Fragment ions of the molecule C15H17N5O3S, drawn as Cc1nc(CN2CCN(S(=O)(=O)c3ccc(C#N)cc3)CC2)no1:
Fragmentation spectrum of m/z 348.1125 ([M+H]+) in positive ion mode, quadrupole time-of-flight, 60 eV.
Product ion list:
(68.0496 0.37)
(69.0450 0.07)
(69.0575 0.05)
(70.0653 0.45)
(80.0498 0.06)
(81.0447 0.11)
(82.0527 0.22)
(82.0642 0.05)
(83.0605 1.00)
(95.0616 0.04)
(96.0676 0.07)
(97.0763 0.98)
(102.0340 0.32)
(130.0419 0.04)
(140.0825 0.05)
(264.0815 0.04)
CCS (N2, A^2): 185.0
